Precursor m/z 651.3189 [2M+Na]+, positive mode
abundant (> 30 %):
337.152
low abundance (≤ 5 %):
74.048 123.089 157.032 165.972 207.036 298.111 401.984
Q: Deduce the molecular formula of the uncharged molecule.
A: C18H22N2O3
Q: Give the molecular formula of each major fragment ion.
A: 337.152 C18H22N2NaO3+
Q: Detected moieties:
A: amide; methoxy; benzene ring; pyridine
Q: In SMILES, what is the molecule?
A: COc1cc(CNC(=O)CCC2CCCO2)c2ccccc2n1
Q: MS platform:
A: Bruker timsTOF Pro 2
Q: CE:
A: 60 eV
Q: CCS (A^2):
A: 237.7
